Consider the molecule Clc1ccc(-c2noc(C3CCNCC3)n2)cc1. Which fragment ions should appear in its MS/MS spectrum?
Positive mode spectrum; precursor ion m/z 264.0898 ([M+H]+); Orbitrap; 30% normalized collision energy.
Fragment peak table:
44.049 22
55.054 34
56.049 134
68.049 41
69.033 29
84.080 909
94.065 104
112.075 999
264.090 93
